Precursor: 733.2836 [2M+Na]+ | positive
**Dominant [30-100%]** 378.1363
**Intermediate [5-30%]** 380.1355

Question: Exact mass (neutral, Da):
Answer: 355.1467
Question: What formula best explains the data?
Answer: C18H21N5OS
Question: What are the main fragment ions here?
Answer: 378.1363 C18H21N5NaOS+
Question: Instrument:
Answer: Bruker timsTOF Pro 2
Question: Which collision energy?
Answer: stepped 20/40/60 eV
Question: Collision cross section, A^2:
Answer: 259.9
